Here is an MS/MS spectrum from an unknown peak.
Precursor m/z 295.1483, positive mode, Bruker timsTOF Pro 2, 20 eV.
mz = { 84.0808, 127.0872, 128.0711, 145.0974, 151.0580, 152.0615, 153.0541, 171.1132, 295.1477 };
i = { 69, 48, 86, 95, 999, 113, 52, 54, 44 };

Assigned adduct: [M+H]+. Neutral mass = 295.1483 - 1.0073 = 294.1410 Da.
Only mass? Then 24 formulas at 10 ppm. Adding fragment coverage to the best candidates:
C15H22N2O2S +2.8 ppm, 97%
C8H19FN8OS +8.0 ppm, 77%
C12H26N2O2S2 -8.7 ppm, 31%
C10H20F2N6S -9.5 ppm, 74%
Fragments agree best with C15H22N2O2S, which has 6 rings plus double bonds and a +2.8 ppm error.
Proposed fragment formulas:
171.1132 C8H15N2O2+, loss of C7H8S
151.0580 C9H11S+, loss of C6H12N2O2
145.0974 C6H13N2O2+, loss of C9H10S
128.0711 C6H10NO2+, loss of C9H13NS
127.0872 C6H11N2O+, loss of C9H12OS
84.0808 C5H10N+, loss of C10H13NO2S
Annotation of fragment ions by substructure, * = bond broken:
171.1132 *C(C)NC(=O)N1CCC(C)(O)C1
151.0580 *C(C)c1ccc(SC)cc1
145.0974 *NC(=O)N1CCC(C)(O)C1
128.0711 *C(=O)N1CCC(C)(O)C1
Result: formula C15H22N2O2S, SMILES CSc1ccc(C(C)NC(=O)N2CCC(C)(O)C2)cc1
